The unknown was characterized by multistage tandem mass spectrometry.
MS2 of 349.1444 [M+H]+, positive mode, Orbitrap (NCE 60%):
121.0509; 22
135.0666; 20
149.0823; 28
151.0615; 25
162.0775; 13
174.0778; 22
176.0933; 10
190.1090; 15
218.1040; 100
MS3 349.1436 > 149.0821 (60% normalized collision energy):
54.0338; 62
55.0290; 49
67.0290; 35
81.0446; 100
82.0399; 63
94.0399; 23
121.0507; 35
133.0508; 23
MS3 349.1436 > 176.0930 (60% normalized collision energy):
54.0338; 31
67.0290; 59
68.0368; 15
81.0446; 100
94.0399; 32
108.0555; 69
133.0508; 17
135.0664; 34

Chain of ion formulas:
C15H21N6O2S+ -(C7H11NO2S)-> C8H10N5+
Formula	C15H20N6O2S
Smiles	Cc1nnc2c(N3CCOC(C(=O)N4CCSCC4)C3)nccn12
